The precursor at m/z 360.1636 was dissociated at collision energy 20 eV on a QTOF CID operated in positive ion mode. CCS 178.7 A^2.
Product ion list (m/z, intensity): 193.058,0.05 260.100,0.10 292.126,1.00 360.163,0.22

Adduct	[M+H]+
Formula	C18H19F2N5O
Name	1-(2,6-difluorophenyl)-3-{[(4R)-2-(1H-imidazol-2-yl)-4-methoxypyrrolidin-1-yl]methyl}-1H-pyrazole
Smiles	n1cc[nH]c1C1CC(OC)CN1Cc1ccn(-c2c(F)cccc2F)n1
